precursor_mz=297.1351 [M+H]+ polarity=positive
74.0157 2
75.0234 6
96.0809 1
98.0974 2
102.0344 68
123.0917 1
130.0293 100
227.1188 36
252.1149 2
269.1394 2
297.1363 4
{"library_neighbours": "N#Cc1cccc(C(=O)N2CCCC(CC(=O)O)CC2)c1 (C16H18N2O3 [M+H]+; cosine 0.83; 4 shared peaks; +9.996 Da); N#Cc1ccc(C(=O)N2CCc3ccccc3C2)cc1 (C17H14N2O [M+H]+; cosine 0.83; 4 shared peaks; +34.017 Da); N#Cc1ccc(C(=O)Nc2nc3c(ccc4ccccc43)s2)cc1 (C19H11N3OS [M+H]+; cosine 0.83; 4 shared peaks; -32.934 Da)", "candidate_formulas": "C9H16N10S (-0.6 ppm), C8H18ClFN8O (+0.7 ppm), C16H16N4O2 (+1.7 ppm), C14H21N2O3P (-3.9 ppm), C11H17ClN8 (+4.6 ppm); 29 CHNOPSFCl formulas within 10 ppm", "formula": "C16H16N4O2", "fragments": "227.1188 C14H15N2O+, 130.0293 C8H4NO+, 102.0344 C7H4N+, 75.0234 C6H3+", "groups": "amide; nitrile; benzene ring", "smiles": "N#Cc1ccc(C(=O)N2CCCCCC2c2ncon2)cc1", "instrument": "Bruker timsTOF Pro 2", "collision_energy": "20/40/60 eV combined", "ccs": "169.5"}
